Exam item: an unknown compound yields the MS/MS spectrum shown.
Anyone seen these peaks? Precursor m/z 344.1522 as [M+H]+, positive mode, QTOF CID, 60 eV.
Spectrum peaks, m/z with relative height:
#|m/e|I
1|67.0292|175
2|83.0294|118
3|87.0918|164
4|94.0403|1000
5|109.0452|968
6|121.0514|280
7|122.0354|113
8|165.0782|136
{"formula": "C17H18FN5O2", "smiles": "Nc1nccnc1C(=O)N1CCN(C(=O)Cc2ccc(F)cc2)CC1", "name": "1-[4-(3-aminopyrazine-2-carbonyl)piperazin-1-yl]-2-(4-fluorophenyl)ethan-1-one"}
